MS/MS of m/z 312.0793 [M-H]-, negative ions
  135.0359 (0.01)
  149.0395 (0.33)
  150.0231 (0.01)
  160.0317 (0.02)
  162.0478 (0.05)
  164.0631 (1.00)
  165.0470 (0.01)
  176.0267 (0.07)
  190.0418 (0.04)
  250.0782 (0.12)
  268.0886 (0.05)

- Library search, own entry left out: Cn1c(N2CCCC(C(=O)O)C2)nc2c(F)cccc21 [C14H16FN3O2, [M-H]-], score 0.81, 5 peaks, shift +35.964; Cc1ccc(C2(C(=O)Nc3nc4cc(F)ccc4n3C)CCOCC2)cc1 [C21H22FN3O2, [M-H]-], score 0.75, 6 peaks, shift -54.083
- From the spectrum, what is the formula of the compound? C16H12FN3O3
- Assign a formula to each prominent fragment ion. 250.0782 C15H9FN3-; 176.0267 C8H3FN3O-; 164.0631 C8H7FN3-
- Inferred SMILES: c1ccc(C(=O)Nc2nc3cc(F)ccc3n2C)cc1C(=O)O
- MS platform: Bruker timsTOF Pro 2
- Collision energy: 40 eV
- CCS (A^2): 173.8
